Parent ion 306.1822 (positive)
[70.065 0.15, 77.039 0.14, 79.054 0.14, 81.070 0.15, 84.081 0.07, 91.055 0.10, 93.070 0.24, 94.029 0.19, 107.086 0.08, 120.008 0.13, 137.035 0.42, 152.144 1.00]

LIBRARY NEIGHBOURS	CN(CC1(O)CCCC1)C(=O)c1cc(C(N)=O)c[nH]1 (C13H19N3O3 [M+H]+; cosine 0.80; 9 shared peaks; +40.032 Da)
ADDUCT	[M+H]+
FORMULA	C16H23N3O3
DIAGNOSTIC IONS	70.065 = pyrrolinium (proline/pyrrolidine immonium)
GROUPS	amide; alcohol; pyrrolidine
SMILES	NC(=O)c1c[nH]c(C(=O)N2CCCC2C2CCCCC2O)c1
INSTRUMENT	Bruker timsTOF Pro 2
COLLISION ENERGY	60 eV
